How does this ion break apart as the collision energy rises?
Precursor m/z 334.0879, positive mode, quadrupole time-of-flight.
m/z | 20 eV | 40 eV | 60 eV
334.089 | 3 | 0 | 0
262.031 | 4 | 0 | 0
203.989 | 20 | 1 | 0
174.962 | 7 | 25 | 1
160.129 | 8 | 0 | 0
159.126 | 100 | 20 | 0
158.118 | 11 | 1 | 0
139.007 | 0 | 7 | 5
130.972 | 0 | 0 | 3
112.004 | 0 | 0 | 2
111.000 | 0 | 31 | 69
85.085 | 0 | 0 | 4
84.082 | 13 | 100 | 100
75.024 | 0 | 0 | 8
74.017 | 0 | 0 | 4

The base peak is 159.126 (C8H17NO2+) when the collision energy is low and 84.082 (C5H10N+) when it is high.
{"adduct": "[M+H]+", "fragments": "203.989 C7H7ClNO2S+; 174.962 C6H4ClO2S+; 159.126 C8H17NO2+; 158.118 C8H16NO2+; 111.000 C6H4Cl+; 84.082 C5H10N+", "formula": "C14H20ClNO4S", "smiles": "COCC1CN(S(=O)(=O)c2ccccc2Cl)CC(C)(C)O1", "name": "4-(2-chlorobenzenesulfonyl)-6-(methoxymethyl)-2,2-dimethylmorpholine"}
